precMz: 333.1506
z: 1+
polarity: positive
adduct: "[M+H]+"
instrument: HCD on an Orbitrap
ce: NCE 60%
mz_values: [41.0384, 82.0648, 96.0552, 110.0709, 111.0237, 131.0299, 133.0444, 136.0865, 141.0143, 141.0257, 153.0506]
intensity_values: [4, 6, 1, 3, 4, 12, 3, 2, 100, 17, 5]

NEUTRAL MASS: 332.1449
FORMULA: C17H18F2N4O
FRAGMENTS: 141.0143 C7H3F2O+, 82.0648 C5H8N+, 41.0384 C3H5+
SMILES: C1CN(C(=O)c2cc(F)cc(F)c2)CCC1c1nncn1C1CC1
